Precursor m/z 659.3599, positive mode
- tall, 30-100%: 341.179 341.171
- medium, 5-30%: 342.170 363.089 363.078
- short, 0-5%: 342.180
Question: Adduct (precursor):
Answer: [2M+Na]+
Question: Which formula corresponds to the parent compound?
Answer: C17H23FN4O
Question: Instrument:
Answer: Bruker timsTOF Pro 2
Question: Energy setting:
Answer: 20 eV
Question: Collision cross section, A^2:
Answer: 255.2
